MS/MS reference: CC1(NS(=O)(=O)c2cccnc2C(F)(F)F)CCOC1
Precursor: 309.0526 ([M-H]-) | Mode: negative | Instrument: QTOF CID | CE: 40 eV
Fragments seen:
strong (>30%): 146.0222
medium (5-30%): 161.0335 162.0179 164.0387 199.0487 202.0365 217.0601 309.0527
weak (<5%): 135.0360 153.0274 160.0374 177.0472 182.0299 187.0492
